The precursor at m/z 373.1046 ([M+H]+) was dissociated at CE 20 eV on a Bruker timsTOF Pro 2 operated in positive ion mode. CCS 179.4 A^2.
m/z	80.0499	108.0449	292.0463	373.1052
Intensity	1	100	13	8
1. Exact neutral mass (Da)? 372.0965
2. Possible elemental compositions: C19H20N2O2S2 (+1.9 ppm), C16H16ClF3N4O (+2.3 ppm), C12H21FN2O8S (-7.9 ppm), C14H25ClO7S (-9.8 ppm); 149 CHNOPSFCl formulas within 10 ppm
3. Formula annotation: C16H16ClF3N4O
4. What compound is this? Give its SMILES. Cn1cccc1C(=O)N1CCN(c2ncc(C(F)(F)F)cc2Cl)CC1
